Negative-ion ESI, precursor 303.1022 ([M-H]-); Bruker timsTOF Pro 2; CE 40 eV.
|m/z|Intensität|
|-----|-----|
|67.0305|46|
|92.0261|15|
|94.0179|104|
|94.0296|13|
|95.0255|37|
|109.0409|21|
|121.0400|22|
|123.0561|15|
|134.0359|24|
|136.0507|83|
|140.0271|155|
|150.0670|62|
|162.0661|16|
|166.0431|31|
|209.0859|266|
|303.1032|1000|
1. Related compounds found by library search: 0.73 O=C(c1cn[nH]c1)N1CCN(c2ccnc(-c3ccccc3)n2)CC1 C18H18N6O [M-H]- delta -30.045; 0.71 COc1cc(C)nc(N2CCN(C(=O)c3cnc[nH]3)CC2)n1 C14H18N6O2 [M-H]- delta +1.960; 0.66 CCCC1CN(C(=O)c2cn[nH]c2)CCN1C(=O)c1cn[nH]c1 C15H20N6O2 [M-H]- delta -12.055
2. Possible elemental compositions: C8H16F4N6S (+0.5 ppm), C15H17ClN4O (+1.3 ppm), C15H16F4O2 (+2.7 ppm); 53 CHNOPSFCl formulas within 10 ppm
3. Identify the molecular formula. C15H17ClN4O
4. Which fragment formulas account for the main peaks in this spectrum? 209.0859 C11H14ClN2-, 140.0271 C7H7ClN-, 136.0507 C6H6N3O-
5. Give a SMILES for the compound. Cc1ccc(Cl)cc1N1CCN(C(=O)c2cn[nH]c2)CC1
